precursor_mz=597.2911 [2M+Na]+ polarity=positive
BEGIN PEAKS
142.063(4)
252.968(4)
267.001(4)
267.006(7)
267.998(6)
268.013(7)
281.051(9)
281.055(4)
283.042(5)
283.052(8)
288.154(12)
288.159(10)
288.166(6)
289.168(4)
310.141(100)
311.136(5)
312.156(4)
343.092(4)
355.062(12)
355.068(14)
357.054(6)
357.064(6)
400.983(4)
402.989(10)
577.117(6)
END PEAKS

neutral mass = 287.1521
formula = C17H21NO3
fragments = 310.141 C17H21NNaO3+, 142.063 C8H9NNa+
groups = amide, methoxy, benzene ring, furan
smiles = CCN(C(=O)c1ccoc1)C(C)Cc1ccc(OC)cc1
name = N-ethyl-N-[1-(4-methoxyphenyl)propan-2-yl]furan-3-carboxamide
instrument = Bruker timsTOF Pro 2
collision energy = stepped 20/40/60 eV
ccs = 227.6
